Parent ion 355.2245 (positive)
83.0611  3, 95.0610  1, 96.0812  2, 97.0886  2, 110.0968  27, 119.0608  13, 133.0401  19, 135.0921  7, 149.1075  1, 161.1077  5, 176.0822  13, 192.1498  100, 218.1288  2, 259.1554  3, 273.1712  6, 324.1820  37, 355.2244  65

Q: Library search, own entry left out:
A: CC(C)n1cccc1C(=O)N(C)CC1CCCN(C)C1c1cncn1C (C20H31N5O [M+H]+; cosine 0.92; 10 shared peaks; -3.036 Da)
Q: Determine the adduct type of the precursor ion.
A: [M+H]+
Q: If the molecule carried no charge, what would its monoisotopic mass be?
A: 354.2168
Q: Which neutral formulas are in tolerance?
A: C11H28ClFN10 (+0.4 ppm), C19H26N6O (+1.2 ppm), C18H36ClFOS (+3.6 ppm), C21H35ClS (+6.8 ppm), C16H36ClN2O2P (-8.7 ppm); 36 CHNOPSFCl formulas within 10 ppm
Q: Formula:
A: C19H26N6O
Q: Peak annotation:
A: 324.1820 C18H22N5O+; 273.1712 C15H21N4O+; 192.1498 C11H18N3+; 176.0822 C9H10N3O+; 135.0921 C8H11N2+; 133.0401 C7H5N2O+; 119.0608 C7H7N2+; 110.0968 C7H12N+
Q: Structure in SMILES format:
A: CN(CC1CCCN(C)C1c1ccnn1C)C(=O)c1cc(C#N)cn1C
Q: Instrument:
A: Bruker timsTOF Pro 2
Q: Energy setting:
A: 20 eV
Q: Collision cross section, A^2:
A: 192.9
